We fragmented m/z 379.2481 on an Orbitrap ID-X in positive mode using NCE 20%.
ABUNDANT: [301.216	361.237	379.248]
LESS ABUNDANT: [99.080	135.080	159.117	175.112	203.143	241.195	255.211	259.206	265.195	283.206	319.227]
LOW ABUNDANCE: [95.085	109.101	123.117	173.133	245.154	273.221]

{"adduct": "[M+H]+", "formula": "C22H34O5", "fragments": "361.237 C22H33O4+; 319.227 C20H31O3+; 301.216 C20H29O2+; 283.206 C20H27O+; 259.206 C18H27O+; 255.211 C19H27+; 203.143 C14H19O+; 175.112 C12H15O+", "class": "Diterpenoids", "smiles": "CC(=O)OCC1=CC(=O)CC2C1(C)CCC(C)C2(C)CCC(C)CC(=O)O"}
